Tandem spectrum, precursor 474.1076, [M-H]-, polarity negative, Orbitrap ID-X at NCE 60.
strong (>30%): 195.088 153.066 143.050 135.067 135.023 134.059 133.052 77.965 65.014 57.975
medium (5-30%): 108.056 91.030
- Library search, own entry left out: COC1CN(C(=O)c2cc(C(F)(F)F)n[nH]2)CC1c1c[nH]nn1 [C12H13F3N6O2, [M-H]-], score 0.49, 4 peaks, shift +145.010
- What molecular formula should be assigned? C18H23F2N5O4S2
- State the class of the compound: Aryl thioethers
- Functional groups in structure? alcohol, sulfonamide, thioether, benzene ring, pyrimidine, aryl fluoride
- Candidate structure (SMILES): CC(Nc1cc(NS(=O)(=O)N2CCC2)nc(SCc2cccc(F)c2F)n1)C(O)CO
